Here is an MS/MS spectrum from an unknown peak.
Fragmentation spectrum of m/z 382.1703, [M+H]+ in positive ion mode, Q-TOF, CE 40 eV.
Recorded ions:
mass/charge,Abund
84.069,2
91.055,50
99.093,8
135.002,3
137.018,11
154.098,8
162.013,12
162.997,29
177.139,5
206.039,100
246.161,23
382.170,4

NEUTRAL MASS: 381.1623
PRECURSOR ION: C20H24N5OS+
FRAGMENTS: 206.039 C9H8N3OS+, 162.997 C7H3N2OS+, 91.055 C7H7+
DIAGNOSTIC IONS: 91.055 = benzyl/tropylium
FORMULA: C20H23N5OS
GROUPS: amide; tertiary amine; benzene ring; pyridine; piperazine; thiazole
SMILES: N1(CCNC(=O)c2nc3cccnc3s2)CCN(Cc2ccccc2)CC1
